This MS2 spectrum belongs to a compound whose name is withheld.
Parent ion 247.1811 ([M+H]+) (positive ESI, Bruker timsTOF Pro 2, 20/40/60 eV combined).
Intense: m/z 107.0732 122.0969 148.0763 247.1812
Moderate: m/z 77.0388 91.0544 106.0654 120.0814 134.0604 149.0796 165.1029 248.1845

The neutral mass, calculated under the [M+H]+ assumption, is 247.1811 - 1.0073 = 246.1738 Da.
At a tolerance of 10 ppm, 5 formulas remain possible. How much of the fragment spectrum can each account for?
C15H22N2O +2.5 ppm, 91%
C13H27O2P -4.2 ppm, 0%
C8H19FN8 +8.7 ppm, 25%
Discriminating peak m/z 165.1029: C15H22N2O explains as C9H13N2O+; C8H19FN8 has no candidate.
Of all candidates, C15H22N2O explains the product ions best (+2.5 ppm, RDBE 6).
Key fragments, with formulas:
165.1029 C9H13N2O+, loss of C6H10
148.0763 C9H10NO+, loss of C6H13N
134.0604 C8H8NO+, loss of C7H15N
122.0969 C8H12N+, loss of C7H11NO
120.0814 C8H10N+, loss of C7H13NO
107.0732 C7H9N+, loss of C8H14NO
106.0654 C7H8N+, loss of C8H15NO
Pieces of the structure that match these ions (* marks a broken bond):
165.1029 *NC(=O)c1ccc(NC)c(C)c1
148.0763 *C(=O)c1ccc(NC)c(C)c1
122.0969 *c1ccc(NC)c(C)c1
120.0814 *c1ccc(NC)c(C)c1
Match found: C15H22N2O / CNc1ccc(C(=O)NC2CCCCC2)cc1C
